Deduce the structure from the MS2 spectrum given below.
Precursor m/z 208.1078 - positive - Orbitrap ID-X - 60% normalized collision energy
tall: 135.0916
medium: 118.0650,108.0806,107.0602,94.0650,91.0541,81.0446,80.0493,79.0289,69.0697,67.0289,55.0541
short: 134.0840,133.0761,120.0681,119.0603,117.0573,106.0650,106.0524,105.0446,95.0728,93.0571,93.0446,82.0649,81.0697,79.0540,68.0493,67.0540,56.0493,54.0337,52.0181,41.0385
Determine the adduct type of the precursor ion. [M+H]+. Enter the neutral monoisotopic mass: 207.1008. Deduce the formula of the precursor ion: C10H14N3O2+. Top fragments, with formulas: 79.0289 C4H3N2+, 69.0697 C5H9+, 55.0541 C4H7+. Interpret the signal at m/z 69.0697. C5H9+. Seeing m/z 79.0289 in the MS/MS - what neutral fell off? C6H11NO2. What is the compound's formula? C10H13N3O2. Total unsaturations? 6. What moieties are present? carboxylic acid, aniline nitrogen, piperidine, pyrimidine. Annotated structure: O=C(O)c1cc(N2CCCCC2)ncn1.
